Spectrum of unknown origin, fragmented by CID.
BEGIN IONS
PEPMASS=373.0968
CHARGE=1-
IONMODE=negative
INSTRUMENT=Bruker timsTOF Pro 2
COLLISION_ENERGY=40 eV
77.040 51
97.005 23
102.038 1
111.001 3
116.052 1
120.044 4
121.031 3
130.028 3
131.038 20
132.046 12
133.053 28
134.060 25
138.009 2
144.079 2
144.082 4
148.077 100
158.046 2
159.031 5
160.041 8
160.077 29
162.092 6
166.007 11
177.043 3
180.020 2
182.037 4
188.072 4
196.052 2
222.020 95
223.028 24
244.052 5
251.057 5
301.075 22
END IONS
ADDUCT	[M-H]-
FORMULA	C19H19ClN2O4
GROUPS	carboxylic acid, amide, benzene ring, aryl chloride
SMILES	C(=O)(c1ccc(C(=O)O)cc1)N(CC)CC(=O)NCc1ccc(Cl)cc1
NAME	4-[({[(4-chlorophenyl)methyl]carbamoyl}methyl)(ethyl)carbamoyl]benzoic acid
